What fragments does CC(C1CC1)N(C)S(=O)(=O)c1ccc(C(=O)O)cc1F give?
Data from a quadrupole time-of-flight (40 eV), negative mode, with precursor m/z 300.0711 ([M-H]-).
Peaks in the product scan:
94.022(999);
157.984(755);
162.059(256);
256.081(169);
168.012(100);
138.986(94);
74.016(55);
236.075(53);
110.017(34);
75.023(32);
94.996(29);
64.969(28)
Collision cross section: 170.3
